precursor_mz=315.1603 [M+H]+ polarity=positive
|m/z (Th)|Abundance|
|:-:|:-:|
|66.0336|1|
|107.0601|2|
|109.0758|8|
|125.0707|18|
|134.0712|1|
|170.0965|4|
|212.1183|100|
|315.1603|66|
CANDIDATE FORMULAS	C20H18N4 (-0.4 ppm), C14H25F3O2S (+0.9 ppm), C19H22O4 (+3.9 ppm), C11H27ClN4O2S (-4.1 ppm), C9H21ClF2N8 (-4.9 ppm); 19 CHNOPSFCl formulas within 5 ppm
FORMULA	C20H18N4
PRECURSOR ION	C20H19N4+
SMILES	Cc1cc(C)n2c(Nc3ccccc3)c(-c3ccccc3)nc2n1
INSTRUMENT	Orbitrap ID-X
COLLISION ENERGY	stepped or merged NCE 20/30/60
